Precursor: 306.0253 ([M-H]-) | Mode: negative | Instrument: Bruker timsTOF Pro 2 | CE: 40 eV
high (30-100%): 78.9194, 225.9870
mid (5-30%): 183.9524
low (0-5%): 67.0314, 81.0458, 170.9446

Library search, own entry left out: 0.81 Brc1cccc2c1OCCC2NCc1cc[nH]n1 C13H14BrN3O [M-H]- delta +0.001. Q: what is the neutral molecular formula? C13H14BrN3O. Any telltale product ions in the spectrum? 78.9194 = bromide. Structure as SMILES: Brc1ccc2c(c1)CN(Cc1c[nH]cn1)CCO2.
